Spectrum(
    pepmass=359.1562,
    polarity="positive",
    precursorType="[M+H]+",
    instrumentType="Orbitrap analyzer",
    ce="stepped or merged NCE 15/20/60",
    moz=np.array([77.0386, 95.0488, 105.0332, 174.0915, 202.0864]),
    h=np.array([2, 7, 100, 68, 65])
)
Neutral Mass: 358.1493
Precursor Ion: C20H21F2N2O2+
Fragments: 202.0864 C12H12NO2+; 174.0915 C11H12NO+; 105.0332 C7H5O+; 95.0488 C6H7O+
Diagnostic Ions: 105.0332 = benzoyl
Formula: C20H20F2N2O2
Rdbe: 11
Groups: amide; benzene ring; pyrrolidine; aryl fluoride
Smiles: O=C(NCCc1c(F)cccc1F)C1CCCN1C(=O)c1ccccc1
